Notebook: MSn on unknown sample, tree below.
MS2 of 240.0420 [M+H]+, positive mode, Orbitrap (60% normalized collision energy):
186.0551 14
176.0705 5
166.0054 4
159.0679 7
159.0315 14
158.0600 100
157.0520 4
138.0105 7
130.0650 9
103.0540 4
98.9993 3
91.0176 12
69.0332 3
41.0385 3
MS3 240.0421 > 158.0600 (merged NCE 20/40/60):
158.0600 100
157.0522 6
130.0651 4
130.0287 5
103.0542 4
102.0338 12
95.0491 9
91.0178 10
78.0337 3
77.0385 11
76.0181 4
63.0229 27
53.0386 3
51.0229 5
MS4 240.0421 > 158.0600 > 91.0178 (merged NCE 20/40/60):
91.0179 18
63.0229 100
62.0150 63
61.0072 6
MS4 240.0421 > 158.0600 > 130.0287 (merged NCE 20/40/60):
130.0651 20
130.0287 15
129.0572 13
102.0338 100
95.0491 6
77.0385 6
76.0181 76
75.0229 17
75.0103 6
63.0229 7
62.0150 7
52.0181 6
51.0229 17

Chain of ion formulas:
C11H11ClNO3+ -(CH3ClO2)-> C10H8NO+ -(C4H5N)-> C6H3O+
C11H11ClNO3+ -(CH3ClO2)-> C10H8NO+ -(C2H4)-> C8H4NO+
Deduce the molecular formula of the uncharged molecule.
C11H10ClNO3
What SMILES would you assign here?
O=C(O)c1ccc(Cl)c(N2CCCC2=O)c1
Name:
4-chloro-3-(2-oxopyrrolidin-1-yl)benzoic Acid
